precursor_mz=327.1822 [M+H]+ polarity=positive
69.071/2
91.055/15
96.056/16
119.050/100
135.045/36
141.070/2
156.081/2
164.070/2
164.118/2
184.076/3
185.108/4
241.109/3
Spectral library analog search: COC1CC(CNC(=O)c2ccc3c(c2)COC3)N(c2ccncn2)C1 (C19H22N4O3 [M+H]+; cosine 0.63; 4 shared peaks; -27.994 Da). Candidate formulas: C9H24FN8O2P (+1.6 ppm), C18H22N4O2 (+2.0 ppm), C14H27FO7 (+2.6 ppm); 33 CHNOPSFCl formulas within 10 ppm. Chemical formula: C18H22N4O2. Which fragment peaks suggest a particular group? 91.055 = benzyl/tropylium. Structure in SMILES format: CC1CC(n2nnc3c2CN(Cc2cccc(C(=O)O)c2)CC3)C1. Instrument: Bruker timsTOF Pro 2. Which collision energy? 40 eV. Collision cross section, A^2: 180.7.
